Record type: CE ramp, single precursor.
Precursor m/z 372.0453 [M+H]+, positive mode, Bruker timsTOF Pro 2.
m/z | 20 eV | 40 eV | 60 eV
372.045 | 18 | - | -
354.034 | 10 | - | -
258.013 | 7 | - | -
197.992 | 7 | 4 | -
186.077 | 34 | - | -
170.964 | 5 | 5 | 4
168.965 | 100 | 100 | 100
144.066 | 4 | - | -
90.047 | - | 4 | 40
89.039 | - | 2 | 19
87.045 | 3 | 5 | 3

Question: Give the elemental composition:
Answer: C15H18BrNO5
Question: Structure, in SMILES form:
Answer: O=C(O)CCN(Cc1cccc(Br)c1)C(=O)C1COCCO1
